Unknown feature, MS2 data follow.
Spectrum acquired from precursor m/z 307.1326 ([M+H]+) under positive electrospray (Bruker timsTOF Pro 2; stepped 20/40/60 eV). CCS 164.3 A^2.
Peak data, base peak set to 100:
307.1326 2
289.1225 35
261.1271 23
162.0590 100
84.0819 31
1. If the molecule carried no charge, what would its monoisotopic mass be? 306.1249
2. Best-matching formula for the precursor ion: C12H23N2O5S+
3. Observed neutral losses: H2O (water) to 289.1225
4. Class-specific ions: 84.0819 = tetrahydropyridinium (piperidine type)
5. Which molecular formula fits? C12H22N2O5S
6. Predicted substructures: carboxylic acid; amide; sulfonamide; piperidine
7. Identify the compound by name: 3-[(1-methanesulfonylpiperidin-2-yl)formamido]-2,2-dimethylpropanoic acid
8. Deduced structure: CC(C)(CNC(=O)C1CCCCN1S(C)(=O)=O)C(=O)O
